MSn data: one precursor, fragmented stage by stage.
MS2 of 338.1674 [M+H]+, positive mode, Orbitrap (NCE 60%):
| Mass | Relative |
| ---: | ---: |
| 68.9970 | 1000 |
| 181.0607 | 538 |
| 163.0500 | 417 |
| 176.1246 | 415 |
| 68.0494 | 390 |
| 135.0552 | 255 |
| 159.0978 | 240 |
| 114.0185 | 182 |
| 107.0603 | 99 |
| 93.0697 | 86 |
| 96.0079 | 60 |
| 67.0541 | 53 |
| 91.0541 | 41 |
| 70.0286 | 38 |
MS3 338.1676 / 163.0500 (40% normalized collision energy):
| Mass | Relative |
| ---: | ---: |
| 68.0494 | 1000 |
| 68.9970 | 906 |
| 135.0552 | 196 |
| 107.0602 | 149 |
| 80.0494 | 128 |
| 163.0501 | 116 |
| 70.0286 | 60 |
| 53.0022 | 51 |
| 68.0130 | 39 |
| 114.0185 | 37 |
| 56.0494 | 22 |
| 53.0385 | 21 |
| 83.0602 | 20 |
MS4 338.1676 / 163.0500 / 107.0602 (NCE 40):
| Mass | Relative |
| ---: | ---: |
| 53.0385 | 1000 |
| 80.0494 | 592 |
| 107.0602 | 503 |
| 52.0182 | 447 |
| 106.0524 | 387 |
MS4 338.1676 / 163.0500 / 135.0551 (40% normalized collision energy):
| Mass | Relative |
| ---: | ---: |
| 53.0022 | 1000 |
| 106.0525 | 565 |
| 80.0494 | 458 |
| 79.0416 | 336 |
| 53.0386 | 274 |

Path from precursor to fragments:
C17H22F2N3O2+, minus C9H15F2N gives C8H7N2O2+, minus C2O2 gives C6H7N2+
C17H22F2N3O2+, minus C9H15F2N gives C8H7N2O2+, minus CO gives C7H7N2O+
1. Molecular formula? C17H21F2N3O2
2. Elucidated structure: O=C(c1cnc(C2CC2)[nH]c1=O)N1C2CCC1CC(CC(F)F)C2
